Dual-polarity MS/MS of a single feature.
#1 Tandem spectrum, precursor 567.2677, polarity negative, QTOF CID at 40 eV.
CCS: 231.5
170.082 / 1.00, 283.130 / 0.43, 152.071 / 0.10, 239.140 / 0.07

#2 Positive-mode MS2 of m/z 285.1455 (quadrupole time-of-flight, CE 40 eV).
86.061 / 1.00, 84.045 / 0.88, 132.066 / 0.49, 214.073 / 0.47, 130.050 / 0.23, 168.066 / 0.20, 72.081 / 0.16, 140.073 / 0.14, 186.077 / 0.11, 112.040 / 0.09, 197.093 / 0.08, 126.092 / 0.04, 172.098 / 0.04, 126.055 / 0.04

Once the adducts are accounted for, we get 284.1375 from 567.2677 as [2M-H]-, 284.1382 from 285.1455 as [M+H]+.
- Which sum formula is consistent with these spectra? C13H20N2O5
- Can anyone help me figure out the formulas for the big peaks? from the [2M-H]- precursor, 283.130 C13H19N2O5-; 239.140 C12H19N2O3-; 170.082 C8H12NO3-; 152.071 C8H10NO2-
- Deduced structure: N1(C(=O)C2CC(=O)N(C(C)C)C2)CCOCC1C(=O)O
- Any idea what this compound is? 4-[5-oxo-1-(propan-2-yl)pyrrolidine-3-carbonyl]morpholine-3-carboxylic acid
